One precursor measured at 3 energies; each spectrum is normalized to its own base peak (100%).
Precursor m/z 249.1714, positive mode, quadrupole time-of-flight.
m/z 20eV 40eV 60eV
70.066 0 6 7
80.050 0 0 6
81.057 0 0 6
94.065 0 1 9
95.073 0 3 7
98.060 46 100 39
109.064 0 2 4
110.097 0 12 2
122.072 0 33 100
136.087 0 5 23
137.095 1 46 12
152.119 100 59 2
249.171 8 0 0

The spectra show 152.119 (C8H14N3+) as the strongest signal at low energy, with 122.072 (C6H8N3+) taking its place at high energy.
Adduct	[M+H]+
Formula	C13H20N4O
Smiles	CN1CC(Nc2nccc(C(C)(C)C)n2)CC1=O
